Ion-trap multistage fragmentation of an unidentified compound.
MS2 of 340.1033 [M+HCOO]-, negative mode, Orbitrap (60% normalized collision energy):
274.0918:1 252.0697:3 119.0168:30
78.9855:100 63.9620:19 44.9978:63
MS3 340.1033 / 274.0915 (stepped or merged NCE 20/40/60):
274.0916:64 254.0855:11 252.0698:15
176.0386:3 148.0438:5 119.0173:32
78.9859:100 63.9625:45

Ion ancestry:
C13H20F2NO5S-, minus CH3FO2 gives C12H17FNO3S-
1. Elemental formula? C12H19F2NO3S
2. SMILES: CS(=O)(=O)C1(CNC(=O)C2CCCC(F)(F)C2)CC1
